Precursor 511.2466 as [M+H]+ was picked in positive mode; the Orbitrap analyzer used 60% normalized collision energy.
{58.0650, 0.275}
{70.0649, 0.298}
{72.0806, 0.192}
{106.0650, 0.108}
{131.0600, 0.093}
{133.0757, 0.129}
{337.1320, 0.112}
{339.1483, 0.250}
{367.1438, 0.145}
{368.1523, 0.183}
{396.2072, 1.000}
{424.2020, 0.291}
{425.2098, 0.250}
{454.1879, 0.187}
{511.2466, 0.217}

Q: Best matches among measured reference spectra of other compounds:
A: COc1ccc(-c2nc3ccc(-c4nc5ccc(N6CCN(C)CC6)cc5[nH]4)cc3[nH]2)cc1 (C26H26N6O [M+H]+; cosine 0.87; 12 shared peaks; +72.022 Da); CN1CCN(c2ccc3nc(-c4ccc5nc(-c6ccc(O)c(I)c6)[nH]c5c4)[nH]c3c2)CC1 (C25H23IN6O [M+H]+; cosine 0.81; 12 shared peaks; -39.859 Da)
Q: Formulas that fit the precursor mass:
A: C29H30N6O3 (+2.7 ppm), C17H38Cl2F2N8O3 (-3.7 ppm), C30H35FO6 (-4.8 ppm); 147 CHNOPSFCl formulas within 5 ppm
Q: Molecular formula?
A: C29H30N6O3
Q: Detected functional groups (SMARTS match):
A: carboxylic acid, tertiary amine, aniline nitrogen, benzene ring, piperazine, imidazole
Q: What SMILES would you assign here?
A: CN1CCN(c2ccc3nc(-c4ccc5nc(-c6cccc(OCCCC(=O)O)c6)[nH]c5c4)[nH]c3c2)CC1
